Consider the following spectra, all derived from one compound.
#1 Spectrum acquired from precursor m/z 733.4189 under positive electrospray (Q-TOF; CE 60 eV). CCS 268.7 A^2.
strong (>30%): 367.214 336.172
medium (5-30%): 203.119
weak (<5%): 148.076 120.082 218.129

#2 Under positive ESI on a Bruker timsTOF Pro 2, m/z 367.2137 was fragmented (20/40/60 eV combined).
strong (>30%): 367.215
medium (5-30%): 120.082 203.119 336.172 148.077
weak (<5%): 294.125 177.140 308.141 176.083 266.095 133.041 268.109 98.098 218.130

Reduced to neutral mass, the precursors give 366.2058 from 733.4189 as [2M+H]+; 366.2064 from 367.2137 as [M+H]+.
Question: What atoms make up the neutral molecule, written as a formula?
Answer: C21H26N4O2
Question: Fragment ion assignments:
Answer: from the [2M+H]+ precursor, 367.214 C21H27N4O2+, 336.172 C20H22N3O2+, 203.119 C12H15N2O+, 148.076 C9H10NO+
Question: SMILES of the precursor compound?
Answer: C(NC(=O)c1ccc(N2CCC(C)CC2)nc1)c1ccc(C(=O)NC)cc1
Question: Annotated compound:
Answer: N-{[4-(methylcarbamoyl)phenyl]methyl}-6-(4-methylpiperidin-1-yl)pyridine-3-carboxamide
